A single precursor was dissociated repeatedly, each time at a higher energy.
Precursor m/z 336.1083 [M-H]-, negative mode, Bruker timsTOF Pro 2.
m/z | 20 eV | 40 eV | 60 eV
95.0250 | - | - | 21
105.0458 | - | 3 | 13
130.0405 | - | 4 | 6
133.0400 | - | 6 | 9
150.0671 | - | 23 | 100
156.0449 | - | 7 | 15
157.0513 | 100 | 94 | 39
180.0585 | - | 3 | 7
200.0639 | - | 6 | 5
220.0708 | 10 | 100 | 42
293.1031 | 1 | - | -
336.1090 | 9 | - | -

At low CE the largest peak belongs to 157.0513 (C8H5N4-); by high CE, 150.0671 (C7H8N3O-) is largest.
fragments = 220.0708 C8H9F3N3O-; 157.0513 C8H5N4-; 150.0671 C7H8N3O-; 105.0458 C6H5N2-; 95.0250 C4H3N2O-
formula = C15H14F3N5O
smiles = FC(F)(F)CN1CCC(c2nc(-c3nccc4[nH]ccc34)no2)C1
name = 3-{1H-pyrrolo[3,2-c]pyridin-4-yl}-5-[1-(2,2,2-trifluoroethyl)pyrrolidin-3-yl]-1,2,4-oxadiazole
